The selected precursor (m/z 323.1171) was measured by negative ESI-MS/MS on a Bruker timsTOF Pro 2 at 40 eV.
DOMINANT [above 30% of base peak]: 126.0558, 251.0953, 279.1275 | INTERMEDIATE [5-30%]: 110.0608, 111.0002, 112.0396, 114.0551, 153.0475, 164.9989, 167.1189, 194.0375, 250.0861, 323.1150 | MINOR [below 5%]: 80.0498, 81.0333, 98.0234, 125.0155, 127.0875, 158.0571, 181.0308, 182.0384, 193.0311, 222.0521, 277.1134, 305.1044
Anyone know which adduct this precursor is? [M-H]-
Formula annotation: C16H21ClN2O3
Report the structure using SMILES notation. CCC(NC(=O)CN1CCCC1C(=O)O)c1ccc(Cl)cc1
